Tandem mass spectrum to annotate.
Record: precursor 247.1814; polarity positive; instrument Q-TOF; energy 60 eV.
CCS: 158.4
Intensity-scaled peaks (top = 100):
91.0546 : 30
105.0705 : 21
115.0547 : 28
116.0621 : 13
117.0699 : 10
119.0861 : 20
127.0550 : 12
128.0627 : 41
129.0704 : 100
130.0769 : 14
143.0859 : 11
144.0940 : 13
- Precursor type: [M+H]+
- Computed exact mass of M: 246.1732
- Looking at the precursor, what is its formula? C15H23N2O+
- Product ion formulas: 144.0940 C11H12+, 129.0704 C10H9+, 128.0627 C10H8+, 119.0861 C9H11+, 116.0621 C9H8+, 115.0547 C9H7+, 105.0705 C8H9+, 91.0546 C7H7+
- m/z 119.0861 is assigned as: C9H11+
- Which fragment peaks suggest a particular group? 91.0546 = benzyl/tropylium
- Formula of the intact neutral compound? C15H22N2O
- RDBE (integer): 6
- Compound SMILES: Cc1ccc(C)c(C2CCCN2C(=O)C(C)N)c1
- Which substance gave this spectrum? 2-amino-1-[2-(2,5-dimethylphenyl)pyrrolidin-1-yl]propan-1-one
